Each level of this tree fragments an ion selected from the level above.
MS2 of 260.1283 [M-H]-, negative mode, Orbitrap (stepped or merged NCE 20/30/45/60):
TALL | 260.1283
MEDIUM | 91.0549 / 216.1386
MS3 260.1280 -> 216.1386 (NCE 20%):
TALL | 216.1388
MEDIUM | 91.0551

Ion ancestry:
C15H18NO3- -(CO2)-> C14H18NO-
{"formula": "C15H19NO3", "smiles": "Cc1ccccc1C(=O)NC1(C(=O)O)CCCCC1"}
